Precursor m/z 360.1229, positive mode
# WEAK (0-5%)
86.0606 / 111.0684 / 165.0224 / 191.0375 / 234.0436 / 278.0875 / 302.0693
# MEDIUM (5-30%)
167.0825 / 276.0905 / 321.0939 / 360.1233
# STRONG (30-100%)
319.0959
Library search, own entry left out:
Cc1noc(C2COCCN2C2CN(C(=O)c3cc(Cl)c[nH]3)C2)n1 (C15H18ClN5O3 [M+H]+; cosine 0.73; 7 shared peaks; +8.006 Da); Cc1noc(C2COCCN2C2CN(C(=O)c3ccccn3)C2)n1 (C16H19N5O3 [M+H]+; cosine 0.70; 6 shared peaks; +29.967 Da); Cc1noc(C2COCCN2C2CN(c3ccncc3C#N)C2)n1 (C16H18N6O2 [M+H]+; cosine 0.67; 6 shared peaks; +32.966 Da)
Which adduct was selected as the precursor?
[M+H]+
Neutral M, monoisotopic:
359.1149
Formula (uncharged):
C17H18ClN5O2
Molecular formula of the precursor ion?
C17H19ClN5O2+
Which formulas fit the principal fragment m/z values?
319.0959 C15H16ClN4O2+, 276.0905 C14H15ClN3O+
Tentative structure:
o1nc(C)nc1C1COCCN1C1CN(c2cccc(Cl)c2C#N)C1
Instrument:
Bruker timsTOF Pro 2
Which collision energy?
20 eV
CCS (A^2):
179.1
